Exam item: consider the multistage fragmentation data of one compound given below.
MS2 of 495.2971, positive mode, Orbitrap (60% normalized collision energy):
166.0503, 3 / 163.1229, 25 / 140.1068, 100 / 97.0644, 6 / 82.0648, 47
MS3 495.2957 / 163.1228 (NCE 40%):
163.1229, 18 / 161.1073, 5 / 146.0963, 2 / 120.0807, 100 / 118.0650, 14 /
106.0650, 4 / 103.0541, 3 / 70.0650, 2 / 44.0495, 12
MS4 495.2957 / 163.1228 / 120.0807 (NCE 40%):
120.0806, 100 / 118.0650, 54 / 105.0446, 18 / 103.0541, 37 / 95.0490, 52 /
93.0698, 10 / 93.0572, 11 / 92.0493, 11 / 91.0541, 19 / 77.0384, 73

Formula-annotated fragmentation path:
C28H39N4O4+, minus C18H24N2O4 gives C10H15N2+, minus C2H5N gives C8H10N+
Question: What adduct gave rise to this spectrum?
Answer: [M+H]+
Question: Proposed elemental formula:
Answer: C28H38N4O4
Question: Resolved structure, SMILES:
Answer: O=C(c1[nH]c(C)c(C(=O)OCC)c1C)N1CCC(C(C)C(=O)N2CCN(c3ccccc3)CC2)CC1
